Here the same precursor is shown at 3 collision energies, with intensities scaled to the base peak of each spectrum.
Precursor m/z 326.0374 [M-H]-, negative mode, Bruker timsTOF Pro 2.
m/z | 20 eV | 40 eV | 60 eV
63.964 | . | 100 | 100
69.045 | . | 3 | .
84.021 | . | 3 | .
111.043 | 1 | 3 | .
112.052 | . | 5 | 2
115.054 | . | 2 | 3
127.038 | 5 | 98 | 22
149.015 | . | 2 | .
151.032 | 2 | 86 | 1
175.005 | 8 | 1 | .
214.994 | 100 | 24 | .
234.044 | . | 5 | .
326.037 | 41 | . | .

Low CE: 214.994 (C9H8ClO2S-) most intense. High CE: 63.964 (O2S-) most intense.
Q: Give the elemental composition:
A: C13H14ClN3O3S
Q: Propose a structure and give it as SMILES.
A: CCn1c(O)nnc1S(=O)(=O)C1CCc2c(Cl)cccc21
Q: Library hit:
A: 5-[(4-chloro-2,3-dihydro-1H-inden-1-yl)sulfonyl]-4-ethyl-4H-1,2,4-triazol-3-ol
